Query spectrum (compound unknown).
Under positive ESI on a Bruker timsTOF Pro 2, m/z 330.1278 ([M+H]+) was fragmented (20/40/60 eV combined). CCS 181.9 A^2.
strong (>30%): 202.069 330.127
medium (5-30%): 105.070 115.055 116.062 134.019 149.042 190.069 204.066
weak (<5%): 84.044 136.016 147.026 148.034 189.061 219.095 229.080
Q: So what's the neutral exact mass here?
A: 329.1198
Q: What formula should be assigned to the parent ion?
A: C17H20N3O2S+
Q: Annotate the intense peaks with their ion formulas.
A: 219.095 C12H15N2S+; 202.069 C12H12NS+; 190.069 C11H12NS+
Q: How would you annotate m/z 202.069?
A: C12H12NS+
Q: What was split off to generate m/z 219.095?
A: C5H5NO2
Q: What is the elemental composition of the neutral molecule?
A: C17H19N3O2S
Q: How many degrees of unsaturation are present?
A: 10
Q: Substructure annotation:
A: amide, lactam, benzene ring, thiazole
Q: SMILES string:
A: Cc1sc(CCNC(=O)C2CCC(=O)N2)nc1-c1ccccc1
